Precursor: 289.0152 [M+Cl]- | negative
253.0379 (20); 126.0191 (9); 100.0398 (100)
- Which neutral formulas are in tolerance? C11H11ClN2O3 (-0.1 ppm), C6H8F2N4O5 (-1.9 ppm), C7H9F3N4OS (+3.5 ppm), C8H12ClFN2O4 (-4.6 ppm); 13 CHNOPSFCl formulas within 5 ppm
- Give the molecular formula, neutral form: C11H11ClN2O3
- Translate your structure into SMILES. O=C(Nc1ccc(Cl)cc1)NC1(C(=O)O)CC1
- Instrument: Orbitrap ID-X
- Which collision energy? 20% (normalized)
